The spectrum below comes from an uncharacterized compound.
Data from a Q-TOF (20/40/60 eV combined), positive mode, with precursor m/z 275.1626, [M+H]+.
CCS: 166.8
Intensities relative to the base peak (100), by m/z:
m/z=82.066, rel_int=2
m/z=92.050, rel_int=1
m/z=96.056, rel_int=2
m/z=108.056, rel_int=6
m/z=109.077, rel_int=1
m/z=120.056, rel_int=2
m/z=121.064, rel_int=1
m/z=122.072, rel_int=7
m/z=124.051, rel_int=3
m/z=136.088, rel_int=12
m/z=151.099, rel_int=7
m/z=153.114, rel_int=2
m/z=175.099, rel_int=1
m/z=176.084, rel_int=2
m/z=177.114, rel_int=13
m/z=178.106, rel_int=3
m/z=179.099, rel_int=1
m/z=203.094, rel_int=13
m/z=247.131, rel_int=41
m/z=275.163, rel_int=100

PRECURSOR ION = C13H19N6O+
NEUTRAL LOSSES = C2H4 (ethylene) to 247.131
FORMULA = C13H18N6O
GROUPS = aniline nitrogen; piperidine; pyrimidine
SMILES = C1CC(c2nnc[nH]2)CCN1c1cc(OCC)ncn1
